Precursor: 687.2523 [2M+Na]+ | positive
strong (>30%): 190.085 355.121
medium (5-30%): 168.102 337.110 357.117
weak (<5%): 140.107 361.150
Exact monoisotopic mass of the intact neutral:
332.1307
Write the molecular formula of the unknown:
C16H20N4O2S
Precursor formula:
C32H40N8NaO4S2+
Write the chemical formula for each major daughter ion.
168.102 C9H14NO2+
What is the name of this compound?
2-(2-oxoazocan-1-yl)-N-[4-(1H-pyrrol-2-yl)-1,3-thiazol-2-yl]acetamide
Molecular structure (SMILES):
O=C(CN1CCCCCCC1=O)Nc1nc(-c2ccc[nH]2)cs1
MS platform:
Bruker timsTOF Pro 2
CE:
60 eV
CCS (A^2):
249.2
